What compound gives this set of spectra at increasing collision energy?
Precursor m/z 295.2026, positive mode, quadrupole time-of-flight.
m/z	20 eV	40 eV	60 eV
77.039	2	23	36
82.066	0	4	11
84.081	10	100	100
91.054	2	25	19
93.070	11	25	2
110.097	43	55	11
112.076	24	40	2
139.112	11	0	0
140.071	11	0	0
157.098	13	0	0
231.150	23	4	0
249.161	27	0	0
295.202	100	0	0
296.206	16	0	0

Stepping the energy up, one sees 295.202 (C16H27N2O3+) lose its lead to 84.081 (C5H10N+).
Fragmented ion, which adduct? [M+H]+
Molecular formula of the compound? C16H26N2O3
Structure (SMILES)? CCOC1CC(NC(=O)C2(C)CCCNC2=O)C12CCC2
